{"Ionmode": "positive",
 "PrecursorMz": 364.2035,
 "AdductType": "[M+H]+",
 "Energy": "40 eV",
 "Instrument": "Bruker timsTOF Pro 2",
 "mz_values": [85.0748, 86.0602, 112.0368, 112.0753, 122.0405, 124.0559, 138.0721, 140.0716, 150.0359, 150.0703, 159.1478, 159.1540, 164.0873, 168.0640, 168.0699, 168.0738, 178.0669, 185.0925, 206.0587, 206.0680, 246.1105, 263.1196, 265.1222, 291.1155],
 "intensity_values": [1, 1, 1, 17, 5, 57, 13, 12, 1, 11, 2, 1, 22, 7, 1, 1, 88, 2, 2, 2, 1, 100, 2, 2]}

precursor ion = C19H27FN3O3+
fragments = 263.1196 C14H16FN2O2+; 178.0669 C10H9FNO+; 164.0873 C10H11FN+; 124.0559 C7H7FN+; 112.0753 C6H10NO+
formula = C19H26FN3O3
rdbe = 8
groups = amide; lactam; benzene ring; aryl fluoride
smiles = CCN(CC(=O)NC(C)(C)C)C(=O)C1CC(=O)N(c2ccccc2F)C1
